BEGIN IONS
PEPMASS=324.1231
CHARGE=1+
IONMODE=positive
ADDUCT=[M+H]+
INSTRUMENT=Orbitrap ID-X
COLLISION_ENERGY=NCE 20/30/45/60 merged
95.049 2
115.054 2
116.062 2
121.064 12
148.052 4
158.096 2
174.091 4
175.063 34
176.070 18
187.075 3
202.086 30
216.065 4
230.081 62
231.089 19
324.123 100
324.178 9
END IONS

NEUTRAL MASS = 323.1158
PRECURSOR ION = C19H18NO4+
FRAGMENTS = 230.081 C13H12NO3+; 202.086 C12H12NO2+; 175.063 C10H9NO2+
FORMULA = C19H17NO4
RDBE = 12
GROUPS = amide, benzene ring
SMILES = Cc1cc(=O)oc2cc(NC(=O)C(C)Oc3ccccc3)ccc12
